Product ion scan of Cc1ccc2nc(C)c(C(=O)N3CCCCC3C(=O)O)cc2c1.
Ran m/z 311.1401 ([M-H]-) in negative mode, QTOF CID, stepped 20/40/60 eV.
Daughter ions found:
311.1395 : 72.1 = C18H19N2O3-, 267.1500 : 100.0 = C17H19N2O-, 265.1343 : 14.2 = C17H17N2O-, 239.1550 : 4.7 = C16H19N2-, 236.0956 : 2.7 = C15H12N2O-,
156.0820 : 28.3 = C11H10N-
Collision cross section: 180.4
